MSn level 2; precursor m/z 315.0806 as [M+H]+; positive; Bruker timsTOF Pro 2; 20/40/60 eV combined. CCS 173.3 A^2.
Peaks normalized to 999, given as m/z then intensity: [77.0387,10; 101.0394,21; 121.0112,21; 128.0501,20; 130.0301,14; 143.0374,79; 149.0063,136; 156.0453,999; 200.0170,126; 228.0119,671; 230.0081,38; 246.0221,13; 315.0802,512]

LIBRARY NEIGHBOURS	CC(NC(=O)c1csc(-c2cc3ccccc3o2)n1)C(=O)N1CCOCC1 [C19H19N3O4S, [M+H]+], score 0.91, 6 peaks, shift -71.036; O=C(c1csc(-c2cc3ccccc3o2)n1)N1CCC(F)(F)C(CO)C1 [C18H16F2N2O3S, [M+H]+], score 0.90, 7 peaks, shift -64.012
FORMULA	C16H14N2O3S
NEUTRAL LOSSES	C4H9NO (morpholine) to 228.0119
SMILES	c1sc(-c2cc3ccccc3o2)nc1C(=O)N1CCOCC1
NAME	4-[2-(1-benzofuran-2-yl)-1,3-thiazole-4-carbonyl]morpholine
